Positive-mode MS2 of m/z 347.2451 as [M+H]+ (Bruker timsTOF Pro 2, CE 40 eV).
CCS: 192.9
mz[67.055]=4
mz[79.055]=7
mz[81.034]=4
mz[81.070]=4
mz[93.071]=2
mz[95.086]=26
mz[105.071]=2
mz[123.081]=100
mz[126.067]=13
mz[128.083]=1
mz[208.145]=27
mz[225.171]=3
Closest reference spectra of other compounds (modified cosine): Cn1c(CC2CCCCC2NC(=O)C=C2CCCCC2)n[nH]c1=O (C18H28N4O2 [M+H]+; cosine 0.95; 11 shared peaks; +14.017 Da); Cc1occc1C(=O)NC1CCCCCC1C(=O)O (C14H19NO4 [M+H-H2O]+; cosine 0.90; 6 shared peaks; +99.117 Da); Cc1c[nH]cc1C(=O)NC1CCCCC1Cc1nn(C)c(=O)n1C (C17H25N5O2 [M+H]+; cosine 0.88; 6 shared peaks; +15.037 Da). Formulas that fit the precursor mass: C19H30N4O2 (+2.7 ppm), C18H34O6 (+6.6 ppm), C14H28F2N8 (-7.7 ppm), C24H30N2 (-8.9 ppm); 16 CHNOPSFCl formulas within 10 ppm. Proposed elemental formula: C19H30N4O2. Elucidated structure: Cn1nc(CC2CCCCC2NC(=O)C=C2CCCCC2)n(C)c1=O.
